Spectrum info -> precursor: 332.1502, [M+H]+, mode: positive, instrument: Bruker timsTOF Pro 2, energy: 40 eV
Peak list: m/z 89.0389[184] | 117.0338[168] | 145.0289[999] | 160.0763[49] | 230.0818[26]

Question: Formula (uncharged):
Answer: C18H21NO5
Question: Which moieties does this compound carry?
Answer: ester; amide; methoxy; benzene ring
Question: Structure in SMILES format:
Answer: COC(=O)C(CC(C)C)N(C)C(=O)c1cc2ccccc2c(=O)o1
